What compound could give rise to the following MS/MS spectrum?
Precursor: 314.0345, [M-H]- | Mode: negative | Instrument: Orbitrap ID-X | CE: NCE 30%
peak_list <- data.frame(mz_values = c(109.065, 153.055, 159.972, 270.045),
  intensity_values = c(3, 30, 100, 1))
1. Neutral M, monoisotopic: 315.0429
2. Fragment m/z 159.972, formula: C6H4Cl2N-
3. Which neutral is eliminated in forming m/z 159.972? C8H10O3
4. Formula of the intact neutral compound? C14H15Cl2NO3
5. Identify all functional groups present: carboxylic acid; amide; benzene ring; aryl chloride
6. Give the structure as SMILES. c1c(Cl)cc(Cl)cc1NC(=O)C1CCCCC1C(=O)O
7. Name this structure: (1R,2S)-VU0155041
